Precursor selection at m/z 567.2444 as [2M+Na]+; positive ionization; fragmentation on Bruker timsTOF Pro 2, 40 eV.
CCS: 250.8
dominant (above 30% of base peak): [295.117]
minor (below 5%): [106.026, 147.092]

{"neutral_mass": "272.1273", "formula": "C14H16N4O2", "fragments": "295.117 C14H16N4NaO2+, 147.092 C9H11N2+", "smiles": "Cc1ccnc(C(NC(=O)c2cc(C)on2)C2CC2)n1"}
